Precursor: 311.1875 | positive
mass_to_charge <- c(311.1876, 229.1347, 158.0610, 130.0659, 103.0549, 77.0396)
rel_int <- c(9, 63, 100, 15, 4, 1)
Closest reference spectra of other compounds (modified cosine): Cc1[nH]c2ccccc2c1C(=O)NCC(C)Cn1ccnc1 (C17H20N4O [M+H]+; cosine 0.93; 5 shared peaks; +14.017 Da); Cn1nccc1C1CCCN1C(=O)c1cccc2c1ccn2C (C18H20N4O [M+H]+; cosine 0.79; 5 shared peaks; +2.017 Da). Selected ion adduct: [M+H]+. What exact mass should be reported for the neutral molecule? 310.1794. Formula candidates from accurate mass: C15H31FOS2 (+0.6 ppm), C18H22N4O (+2.8 ppm), C10H26N6O3S (+4.9 ppm), C16H32Cl2O (-9.0 ppm); 23 CHNOPSFCl formulas within 10 ppm. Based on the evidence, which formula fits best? C18H22N4O. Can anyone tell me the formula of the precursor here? C18H23N4O+. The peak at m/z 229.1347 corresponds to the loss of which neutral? C4H6N2. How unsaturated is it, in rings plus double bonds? 10. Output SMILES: Cc1[nH]c2ccccc2c1C(=O)NCC(C)Cn1ccnc1C. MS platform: Bruker timsTOF Pro 2. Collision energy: 20/40/60 eV combined. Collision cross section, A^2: 175.8.
